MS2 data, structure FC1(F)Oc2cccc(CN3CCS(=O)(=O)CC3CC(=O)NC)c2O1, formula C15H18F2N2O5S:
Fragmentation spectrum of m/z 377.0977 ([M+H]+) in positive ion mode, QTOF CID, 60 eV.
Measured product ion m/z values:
77.039,22.1; 105.034,65.7 "C7H5O+"; 171.025,100.0 "C8H5F2O2+"
Collision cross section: 179.3
